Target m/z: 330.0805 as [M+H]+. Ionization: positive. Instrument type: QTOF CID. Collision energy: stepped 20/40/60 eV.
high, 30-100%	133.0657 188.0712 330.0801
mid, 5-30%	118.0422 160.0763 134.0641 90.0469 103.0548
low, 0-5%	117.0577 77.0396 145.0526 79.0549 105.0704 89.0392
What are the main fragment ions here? 188.0712 C11H10NO2+, 160.0763 C10H10NO+, 145.0526 C9H7NO+, 117.0577 C8H7N+, 90.0469 C7H6+, 79.0549 C6H7+, 77.0396 C6H5+
Deduce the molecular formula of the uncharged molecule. C17H15NO4S
Putative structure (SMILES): COc1ccc(-c2nc(CS(=O)(=O)c3ccccc3)co2)cc1
Structure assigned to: 4-[(benzenesulfonyl)methyl]-2-(4-methoxyphenyl)-1,3-oxazole
